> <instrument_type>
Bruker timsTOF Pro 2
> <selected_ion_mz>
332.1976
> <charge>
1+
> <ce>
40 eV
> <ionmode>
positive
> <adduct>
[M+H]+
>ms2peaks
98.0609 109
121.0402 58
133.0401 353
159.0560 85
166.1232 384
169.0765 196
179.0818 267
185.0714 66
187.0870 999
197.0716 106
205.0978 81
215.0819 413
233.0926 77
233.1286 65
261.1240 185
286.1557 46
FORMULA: C18H25N3O3
SMILES: CCOC(=O)c1cccnc1N1CCC(C(=O)N2CCCC2)CC1
